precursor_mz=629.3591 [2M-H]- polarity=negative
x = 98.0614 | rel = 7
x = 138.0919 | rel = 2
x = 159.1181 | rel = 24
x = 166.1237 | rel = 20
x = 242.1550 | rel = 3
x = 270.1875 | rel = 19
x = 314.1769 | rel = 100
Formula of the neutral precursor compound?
C19H25NO3
Molecular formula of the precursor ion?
C38H49N2O6-
What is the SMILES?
O=C(O)CC(c1ccccc1)C1CCN(C(=O)C2CCC2)CC1
MS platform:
Bruker timsTOF Pro 2
Which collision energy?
60 eV
CCS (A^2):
260.6
